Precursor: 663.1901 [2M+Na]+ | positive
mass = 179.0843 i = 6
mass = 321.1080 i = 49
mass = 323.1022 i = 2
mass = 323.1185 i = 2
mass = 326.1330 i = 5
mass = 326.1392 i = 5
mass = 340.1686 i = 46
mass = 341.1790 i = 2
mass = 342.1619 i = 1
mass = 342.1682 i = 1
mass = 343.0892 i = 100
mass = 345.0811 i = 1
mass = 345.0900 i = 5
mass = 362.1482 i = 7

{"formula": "C16H17FN2O2S", "smiles": "Cc1cc(F)ccc1C1CCCN1C(=O)c1csc(CO)n1", "name": "{4-[2-(4-fluoro-2-methylphenyl)pyrrolidine-1-carbonyl]-1,3-thiazol-2-yl}methanol", "instrument": "Bruker timsTOF Pro 2", "collision_energy": "20 eV", "ccs": "244.2"}
